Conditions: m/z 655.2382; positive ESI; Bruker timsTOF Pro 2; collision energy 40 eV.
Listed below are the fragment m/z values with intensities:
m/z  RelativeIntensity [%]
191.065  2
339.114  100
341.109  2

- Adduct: [2M+Na]+
- Which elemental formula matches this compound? C17H20N2O2S
- Looking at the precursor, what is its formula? C34H40N4NaO4S2+
- Fragment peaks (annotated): 339.114 C17H20N2NaO2S+
